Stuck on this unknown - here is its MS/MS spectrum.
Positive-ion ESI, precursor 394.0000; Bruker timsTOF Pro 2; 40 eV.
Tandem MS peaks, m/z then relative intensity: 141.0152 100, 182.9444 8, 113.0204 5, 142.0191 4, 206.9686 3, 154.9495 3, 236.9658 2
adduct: [M+H]+
neutral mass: 392.9924
precursor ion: C16H11BrF2N3O2+
fragments: 141.0152 C7H3F2O+, 113.0204 C6H3F2+
formula: C16H10BrF2N3O2
rdbe: 12
groups: amide; benzene ring; aryl fluoride; aryl bromide
smiles: c1(F)cccc(F)c1C(=O)NCc1noc(-c2cccc(Br)c2)n1
